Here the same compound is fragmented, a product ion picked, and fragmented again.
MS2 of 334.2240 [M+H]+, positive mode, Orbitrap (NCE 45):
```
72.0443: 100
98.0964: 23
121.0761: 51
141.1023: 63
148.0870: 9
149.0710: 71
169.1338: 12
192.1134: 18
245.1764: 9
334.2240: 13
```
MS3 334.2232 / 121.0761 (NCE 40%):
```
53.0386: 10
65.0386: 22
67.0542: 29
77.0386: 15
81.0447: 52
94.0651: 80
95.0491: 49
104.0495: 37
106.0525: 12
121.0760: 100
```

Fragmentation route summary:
C17H28N5O2+, minus C10H19N3O2 gives C7H9N2+
1. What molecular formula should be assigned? C17H27N5O2
2. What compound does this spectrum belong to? 4-{5H,6H,7H,8H-imidazo[1,5-a]pyridine-7-carbonyl}-N,N,3,3-tetramethylpiperazine-1-carboxamide
3. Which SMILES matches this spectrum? CN(C)C(=O)N1CCN(C(=O)C2CCn3cncc3C2)C(C)(C)C1
